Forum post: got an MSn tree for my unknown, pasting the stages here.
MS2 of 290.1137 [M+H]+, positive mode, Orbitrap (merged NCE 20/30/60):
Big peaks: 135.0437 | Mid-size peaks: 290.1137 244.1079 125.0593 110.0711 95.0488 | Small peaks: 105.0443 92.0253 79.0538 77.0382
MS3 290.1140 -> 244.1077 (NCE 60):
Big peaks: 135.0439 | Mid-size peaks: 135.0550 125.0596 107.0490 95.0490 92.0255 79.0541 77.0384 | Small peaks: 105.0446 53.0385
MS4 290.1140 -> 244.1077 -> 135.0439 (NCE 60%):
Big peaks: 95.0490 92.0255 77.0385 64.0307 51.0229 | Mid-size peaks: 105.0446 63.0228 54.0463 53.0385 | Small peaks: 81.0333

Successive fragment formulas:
C14H16N3O4+ -(CH2O2)-> C13H14N3O2+ -(C5H7N3)-> C8H7O2+
1. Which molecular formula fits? C14H15N3O4
2. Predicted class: Carboxylic acids and derivatives / Amino acids, peptides, and analogues
3. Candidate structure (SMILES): COc1ccc(C(=O)NC(Cc2cnc[nH]2)C(=O)O)cc1
